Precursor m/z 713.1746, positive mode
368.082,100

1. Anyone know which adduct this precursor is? [2M+Na]+
2. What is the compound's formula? C17H13F2N3O3
3. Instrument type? Bruker timsTOF Pro 2
4. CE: 20 eV
5. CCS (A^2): 237.0
